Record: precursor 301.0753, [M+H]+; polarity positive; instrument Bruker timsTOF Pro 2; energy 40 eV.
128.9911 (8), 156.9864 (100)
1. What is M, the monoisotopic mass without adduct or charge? 300.0677
2. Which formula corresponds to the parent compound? C13H14ClFN2O3
3. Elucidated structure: NC(=O)C1(O)CCCN(C(=O)c2ccc(Cl)cc2F)C1
